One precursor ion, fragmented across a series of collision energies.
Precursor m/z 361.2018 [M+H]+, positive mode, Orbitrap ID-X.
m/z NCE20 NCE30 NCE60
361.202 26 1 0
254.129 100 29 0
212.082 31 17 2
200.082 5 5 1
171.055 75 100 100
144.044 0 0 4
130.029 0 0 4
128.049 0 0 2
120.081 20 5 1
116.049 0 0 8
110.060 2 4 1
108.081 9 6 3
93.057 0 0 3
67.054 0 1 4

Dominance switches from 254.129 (C15H16N3O+) to 171.055 (C10H7N2O+) across the collision energy range.
formula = C22H24N4O
smiles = CN(c1ccccc1)C1CCN(C(=O)c2ccnn2-c2ccccc2)CC1
name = N-methyl-N-phenyl-1-(1-phenyl-1H-pyrazole-5-carbonyl)piperidin-4-amine
